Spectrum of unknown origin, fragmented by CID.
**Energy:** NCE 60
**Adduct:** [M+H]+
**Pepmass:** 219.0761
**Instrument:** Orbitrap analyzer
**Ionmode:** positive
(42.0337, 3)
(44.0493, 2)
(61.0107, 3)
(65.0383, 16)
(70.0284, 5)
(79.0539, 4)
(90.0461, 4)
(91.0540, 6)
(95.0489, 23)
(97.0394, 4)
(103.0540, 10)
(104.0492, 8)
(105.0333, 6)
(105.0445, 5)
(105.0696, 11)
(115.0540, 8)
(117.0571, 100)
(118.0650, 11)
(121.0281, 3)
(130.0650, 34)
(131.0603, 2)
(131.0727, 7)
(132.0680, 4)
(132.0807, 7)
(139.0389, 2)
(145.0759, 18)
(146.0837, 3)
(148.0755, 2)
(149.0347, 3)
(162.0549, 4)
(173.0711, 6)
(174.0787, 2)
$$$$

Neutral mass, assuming [M+H]+: 219.0761 - 1.0073 = 218.0688 Da.
We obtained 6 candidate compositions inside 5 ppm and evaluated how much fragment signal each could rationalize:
C9H12F2N2S -0.5 ppm, 63%
C11H10N2O3 -1.5 ppm, 99%
C6H11ClN6O +2.5 ppm, 20%
C6H10F4N2O2 +4.5 ppm, 2%
Only C11H10N2O3 explains m/z 95.0489, assigning it to C6H7O+; C9H12F2N2S does not.
Highest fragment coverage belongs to C11H10N2O3, which deviates by -1.5 ppm and has RDBE 8.
Explained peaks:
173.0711 C10H9N2O+, loss of formic acid (or H2O + CO) (CH2O2)
145.0759 C9H9N2+, loss of C2H2O3
105.0333 C7H5O+, loss of C4H6N2O2; benzoyl
95.0489 C6H7O+, loss of C5H4N2O2
79.0539 C6H7+, loss of C5H4N2O3
Record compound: 4-(5-methyl-2-oxo-2,3-dihydro-1H-imidazol-1-yl)benzoic acid [C11H10N2O3] Cc1c[nH]c(=O)n1-c1ccc(C(=O)O)cc1
